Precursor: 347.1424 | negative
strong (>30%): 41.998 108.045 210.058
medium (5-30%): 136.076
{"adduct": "[M-H]-", "formula": "C18H24N2O3S", "fragments": "210.058 C10H12NO2S-; 108.045 C6H6NO-; 41.998 CNO-", "smiles": "CCOc1ccccc1NC(=O)NCCC(CCO)c1cccs1", "instrument": "Orbitrap ID-X", "collision_energy": "NCE 20"}
